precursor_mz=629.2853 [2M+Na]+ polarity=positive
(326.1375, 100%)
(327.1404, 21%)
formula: C17H21NO4
precursor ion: C34H42N2NaO8+
fragments: 326.1375 C17H21NNaO4+
instrument: Bruker timsTOF Pro 2
collision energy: 40 eV
ccs: 249.2
